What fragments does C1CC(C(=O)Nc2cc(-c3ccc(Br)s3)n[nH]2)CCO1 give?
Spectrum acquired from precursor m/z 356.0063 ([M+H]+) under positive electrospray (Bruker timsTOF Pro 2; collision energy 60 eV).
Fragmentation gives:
mass	height
123.0147	0.05
136.0226	0.34
148.0102	0.05
164.0289	0.03
165.0365	1.00
191.0163	0.08
243.9536	0.06
